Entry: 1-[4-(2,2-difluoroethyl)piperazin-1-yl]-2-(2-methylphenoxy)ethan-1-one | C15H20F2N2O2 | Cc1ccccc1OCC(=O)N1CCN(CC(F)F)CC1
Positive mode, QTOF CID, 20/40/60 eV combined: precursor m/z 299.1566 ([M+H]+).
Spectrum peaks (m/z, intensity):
|m/z|intensità|assegnazione|
|:---|:---|:---|
|88.0560|78|C4H7FN+|
|91.0546|533|C7H7+|
|92.0309|92|C3H4F2N+|
|107.0542|78|C4H7F2N+|
|108.0621|163|C4H8F2N+|
|120.0622|230|C5H8F2N+|
|121.0651|312|C8H9O+|
|149.0889|124|C6H11F2N2+|
|151.1045|249|C6H13F2N2+|
|163.1046|208|C7H13F2N2+|
|256.1153|123|C13H16F2NO2+|
|299.1575|1000|C15H21F2N2O2+|
CCS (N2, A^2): 171.4
